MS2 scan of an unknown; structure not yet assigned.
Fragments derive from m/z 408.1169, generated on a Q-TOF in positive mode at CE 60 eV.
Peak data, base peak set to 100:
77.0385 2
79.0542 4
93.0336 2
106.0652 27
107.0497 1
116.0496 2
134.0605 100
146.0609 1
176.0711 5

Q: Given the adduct [M+H]+, what is the neutral mass? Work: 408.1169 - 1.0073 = 407.1096 Da.
Of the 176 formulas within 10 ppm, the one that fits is C19H16F3N3O4 (+0.8 ppm, RDBE 12).
Annotated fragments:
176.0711 C10H10NO2+, loss of C9H7F3N2O2
134.0605 C8H8NO+, loss of C11H9F3N2O3
106.0652 C7H8N+, loss of C12H9F3N2O4
79.0542 C6H7+, loss of C13H10F3N3O4
Spectrum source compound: N1(C(C)=O)CC(C(=O)NCC(=O)Nc2ccc(F)c(F)c2F)Oc2ccccc21, C19H16F3N3O4.
This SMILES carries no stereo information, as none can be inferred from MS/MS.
